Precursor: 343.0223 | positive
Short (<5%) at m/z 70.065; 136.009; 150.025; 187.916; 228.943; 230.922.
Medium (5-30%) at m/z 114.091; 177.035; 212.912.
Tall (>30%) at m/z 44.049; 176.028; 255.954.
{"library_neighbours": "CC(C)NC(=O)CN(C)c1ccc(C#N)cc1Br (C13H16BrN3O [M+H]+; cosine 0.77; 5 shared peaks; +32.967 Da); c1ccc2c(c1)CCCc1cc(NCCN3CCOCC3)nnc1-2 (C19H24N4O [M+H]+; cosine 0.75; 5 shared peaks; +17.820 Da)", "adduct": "[M+H]+", "formula": "C12H15BrN4OS", "fragments": "255.954 C8H7BrN3S+; 176.028 C8H6N3S+; 44.049 C2H6N+", "neutral_losses": "C4H9NO (morpholine) to 255.954", "groups": "tertiary amine; morpholine; thiophene; pyrimidine; aryl bromide", "smiles": "Brc1cc2ncnc(NCCN3CCOCC3)c2s1", "instrument": "Orbitrap ID-X", "collision_energy": "NCE 60"}
